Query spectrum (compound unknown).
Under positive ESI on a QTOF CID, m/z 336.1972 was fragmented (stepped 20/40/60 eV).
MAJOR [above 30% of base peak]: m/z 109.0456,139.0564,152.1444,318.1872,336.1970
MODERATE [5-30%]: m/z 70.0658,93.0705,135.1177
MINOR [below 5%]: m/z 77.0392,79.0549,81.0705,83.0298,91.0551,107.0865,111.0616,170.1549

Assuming [M+H]+, what neutral mass results? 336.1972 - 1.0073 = 335.1899 Da.
formula_candidates=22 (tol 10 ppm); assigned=C19H26FNO3; error=+0.8 ppm; rdbe=7
Sub-formulas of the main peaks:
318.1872 C19H25FNO2+, loss of water (H2O)
170.1549 C10H20NO+, loss of C9H7FO2
152.1444 C10H18N+, loss of C9H9FO3
139.0564 C8H8FO+, loss of C11H19NO2
111.0616 C7H8F+, loss of C12H19NO3
109.0456 C7H6F+, loss of C12H21NO3; fluorobenzyl
83.0298 C5H4F+, loss of C14H23NO3
70.0658 C4H8N+, loss of C15H19FO3; pyrrolinium (proline/pyrrolidine immonium)
Correct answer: COc1ccc(F)cc1CC(=O)N1CCCC1C1CCCCC1O with formula C19H26FNO3
